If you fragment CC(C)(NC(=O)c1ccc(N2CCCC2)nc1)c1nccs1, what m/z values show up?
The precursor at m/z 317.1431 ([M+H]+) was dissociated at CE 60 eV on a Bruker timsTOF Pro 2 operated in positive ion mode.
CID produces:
<mz>78.035 120.082 133.041 147.092 150.068 161.085 175.087 190.099</mz>
<rel_int>13 29 18 39 37 18 100 21</rel_int>
Collision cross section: 182.7
